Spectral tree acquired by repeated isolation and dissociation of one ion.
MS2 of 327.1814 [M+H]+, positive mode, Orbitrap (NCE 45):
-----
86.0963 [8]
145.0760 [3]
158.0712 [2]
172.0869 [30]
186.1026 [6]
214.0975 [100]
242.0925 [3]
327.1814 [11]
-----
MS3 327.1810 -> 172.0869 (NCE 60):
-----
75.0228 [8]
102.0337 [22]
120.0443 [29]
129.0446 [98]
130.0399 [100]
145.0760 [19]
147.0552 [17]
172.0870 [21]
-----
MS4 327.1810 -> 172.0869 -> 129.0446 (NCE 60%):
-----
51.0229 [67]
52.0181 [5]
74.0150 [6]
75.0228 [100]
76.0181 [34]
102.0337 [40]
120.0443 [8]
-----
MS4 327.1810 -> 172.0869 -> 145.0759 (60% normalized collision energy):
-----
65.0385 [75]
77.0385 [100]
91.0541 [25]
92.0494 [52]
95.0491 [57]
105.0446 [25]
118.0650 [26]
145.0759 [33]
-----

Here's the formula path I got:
C18H23N4O2+ -(C8H13NO2)-> C10H10N3+ -(C2H5N)-> C8H5N2+
C18H23N4O2+ -(C8H13NO2)-> C10H10N3+ -(CHN)-> C9H9N2+
- Which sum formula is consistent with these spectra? C18H22N4O2
- Structural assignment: O=C(C1CN(c2cnc3ccccc3n2)CCO1)N1CCCCC1
